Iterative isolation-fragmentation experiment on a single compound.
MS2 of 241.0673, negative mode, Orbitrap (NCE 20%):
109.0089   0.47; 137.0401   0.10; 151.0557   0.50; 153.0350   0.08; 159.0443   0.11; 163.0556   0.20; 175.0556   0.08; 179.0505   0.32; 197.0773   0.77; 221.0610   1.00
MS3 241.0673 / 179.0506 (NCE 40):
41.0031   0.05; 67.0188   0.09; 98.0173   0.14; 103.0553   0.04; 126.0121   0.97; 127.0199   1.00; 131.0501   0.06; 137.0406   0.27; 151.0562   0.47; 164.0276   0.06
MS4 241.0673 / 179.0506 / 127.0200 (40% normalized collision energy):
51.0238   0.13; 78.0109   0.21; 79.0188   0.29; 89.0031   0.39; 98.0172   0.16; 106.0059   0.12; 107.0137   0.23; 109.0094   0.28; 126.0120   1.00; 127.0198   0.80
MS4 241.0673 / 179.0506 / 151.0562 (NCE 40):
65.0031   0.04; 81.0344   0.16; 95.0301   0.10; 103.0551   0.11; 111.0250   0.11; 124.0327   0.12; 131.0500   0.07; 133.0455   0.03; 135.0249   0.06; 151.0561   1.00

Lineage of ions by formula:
C12H11F2O3-, minus C2H3FO gives C10H8FO2-, minus C4H4 gives C6H4FO2-
C12H11F2O3-, minus C2H3FO gives C10H8FO2-, minus CO gives C9H8FO-
Ionized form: [M-H]-. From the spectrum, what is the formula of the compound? C12H12F2O3. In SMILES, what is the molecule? O=C(O)C1(c2ccc(F)cc2F)CCOCC1.
